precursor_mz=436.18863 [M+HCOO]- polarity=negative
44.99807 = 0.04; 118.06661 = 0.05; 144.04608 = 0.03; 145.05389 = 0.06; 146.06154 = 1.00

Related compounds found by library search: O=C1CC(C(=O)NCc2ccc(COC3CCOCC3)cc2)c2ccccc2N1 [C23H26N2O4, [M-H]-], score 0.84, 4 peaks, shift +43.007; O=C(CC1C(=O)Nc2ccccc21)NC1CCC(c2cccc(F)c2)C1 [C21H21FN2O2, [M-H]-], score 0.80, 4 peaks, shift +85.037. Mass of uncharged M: 391.1896. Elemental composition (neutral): C23H25N3O3. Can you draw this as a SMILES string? Cc1ccc(C(=O)N2CCC(NC(=O)Cc3ccc4c(c3)NC(=O)C4)CC2)cc1. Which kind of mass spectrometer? Orbitrap ID-X. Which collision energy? NCE 60%.
